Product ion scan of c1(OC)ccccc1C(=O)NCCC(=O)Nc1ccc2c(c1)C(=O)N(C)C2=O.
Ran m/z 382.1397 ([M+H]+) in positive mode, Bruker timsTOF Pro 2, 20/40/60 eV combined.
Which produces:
(135.0446, 100%) C8H7O2+
(206.0820, 29%) C11H12NO3+
(77.0387, 14%) C6H5+
(164.0713, 4%) C9H10NO2+
(92.0257, 4%)
